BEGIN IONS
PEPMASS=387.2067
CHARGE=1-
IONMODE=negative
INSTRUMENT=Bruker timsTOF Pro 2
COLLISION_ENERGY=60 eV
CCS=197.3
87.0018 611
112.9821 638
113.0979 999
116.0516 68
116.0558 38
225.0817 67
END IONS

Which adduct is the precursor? [M+HCOO]-. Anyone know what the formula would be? C16H30N4O2S. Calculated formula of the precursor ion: C17H31N4O4S-. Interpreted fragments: 225.0817 C9H13N4OS-; 113.0979 C7H13O-; 87.0018 C2H3N2S-. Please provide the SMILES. c1(C(C)(C)C)nnc(CNC(=O)NCC(C)(C)C(O)C(C)C)s1. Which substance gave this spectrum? 1-[(5-tert-butyl-1,3,4-thiadiazol-2-yl)methyl]-3-(3-hydroxy-2,2,4-trimethylpentyl)urea.
